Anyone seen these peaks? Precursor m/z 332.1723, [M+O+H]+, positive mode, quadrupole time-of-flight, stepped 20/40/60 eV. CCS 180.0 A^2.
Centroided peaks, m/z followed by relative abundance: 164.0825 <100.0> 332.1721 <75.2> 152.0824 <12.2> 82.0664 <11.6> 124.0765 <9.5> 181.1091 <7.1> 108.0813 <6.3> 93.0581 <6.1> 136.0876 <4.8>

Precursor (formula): C16H22N5O3+. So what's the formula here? C16H21N5O2. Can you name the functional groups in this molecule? amide. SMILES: Cc1onc(C)c1C(C)C(=O)N1CCc2nnc(NC)cc2C1.
